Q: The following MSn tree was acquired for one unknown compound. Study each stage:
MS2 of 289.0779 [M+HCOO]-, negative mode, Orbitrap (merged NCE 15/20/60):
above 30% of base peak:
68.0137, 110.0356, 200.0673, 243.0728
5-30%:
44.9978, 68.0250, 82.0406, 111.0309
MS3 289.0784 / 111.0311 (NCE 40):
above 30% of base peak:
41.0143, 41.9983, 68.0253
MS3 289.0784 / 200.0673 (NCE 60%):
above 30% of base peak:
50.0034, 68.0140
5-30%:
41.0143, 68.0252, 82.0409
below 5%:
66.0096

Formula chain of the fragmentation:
C9H13N4O7-, minus C6H10O6 gives C3H3N4O-
C9H13N4O7-, minus C2H3NO3 gives C7H10N3O4-
{"formula": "C8H12N4O5", "class": "Organic oxygen compounds > Organooxygen compounds > Carbohydrates and carbohydrate conjugates", "np_class": "Carbohydrates / Nucleosides / Purine nucleos(t)ides", "smiles": "Nc1ncn(C2OC(CO)C(O)C2O)c(=O)n1", "name": "5-azacytidine", "reported_from": "Streptomyces sparsogenes"}
